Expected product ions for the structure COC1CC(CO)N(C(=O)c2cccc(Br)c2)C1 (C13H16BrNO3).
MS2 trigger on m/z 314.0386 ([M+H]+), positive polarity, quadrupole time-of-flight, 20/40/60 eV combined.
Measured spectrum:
strong (>30%): 154.9500 182.9454 296.0285 314.0389
medium (5-30%): 114.0921
weak (<5%): 76.0310 82.0655 172.9604
Ion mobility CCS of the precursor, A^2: 162.6
